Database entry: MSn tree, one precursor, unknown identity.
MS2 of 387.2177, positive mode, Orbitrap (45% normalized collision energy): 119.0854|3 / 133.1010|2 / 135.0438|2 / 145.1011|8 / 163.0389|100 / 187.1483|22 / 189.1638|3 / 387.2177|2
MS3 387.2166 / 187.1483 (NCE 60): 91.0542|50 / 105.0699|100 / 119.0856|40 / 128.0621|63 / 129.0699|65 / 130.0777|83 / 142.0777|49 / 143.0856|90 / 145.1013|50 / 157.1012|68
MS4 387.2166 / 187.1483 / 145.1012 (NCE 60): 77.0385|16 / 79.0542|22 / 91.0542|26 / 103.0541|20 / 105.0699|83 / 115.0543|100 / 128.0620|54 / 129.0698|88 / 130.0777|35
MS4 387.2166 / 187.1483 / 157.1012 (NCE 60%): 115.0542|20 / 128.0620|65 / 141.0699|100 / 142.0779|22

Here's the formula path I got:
C23H31O5+, minus C9H12O5 gives C14H19+, minus C3H6 gives C11H13+
C23H31O5+, minus C9H12O5 gives C14H19+, minus C2H6 gives C12H13+
{"adduct": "[M+H-H2O]+", "formula": "C23H32O6", "smiles": "CC1CCC2C(C)(C)C(O)C(O)CC2(C)C12Cc1c(O)cc(CO)c(C=O)c1O2", "name": "Mer NF5003B"}
